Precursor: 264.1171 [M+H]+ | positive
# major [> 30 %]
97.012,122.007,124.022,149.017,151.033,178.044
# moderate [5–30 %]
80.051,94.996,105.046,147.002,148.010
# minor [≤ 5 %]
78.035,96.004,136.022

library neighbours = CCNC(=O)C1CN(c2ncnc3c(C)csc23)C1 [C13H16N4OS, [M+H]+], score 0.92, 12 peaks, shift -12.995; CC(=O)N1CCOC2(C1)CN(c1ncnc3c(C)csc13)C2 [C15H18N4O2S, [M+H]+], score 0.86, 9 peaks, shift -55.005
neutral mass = 263.1092
formula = C13H17N3OS
fragments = 178.044 C8H8N3S+, 151.033 C7H7N2S+, 149.017 C7H5N2S+, 148.010 C7H4N2S+, 147.002 C7H3N2S+, 80.051 C5H6N+
smiles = CCOC1(C)CN(c2ncnc3scc(C)c23)C1
name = 3-ethoxy-3-methyl-1-{5-methylthieno[2,3-d]pyrimidin-4-yl}azetidine
instrument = Bruker timsTOF Pro 2
collision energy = 60 eV
ccs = 159.1
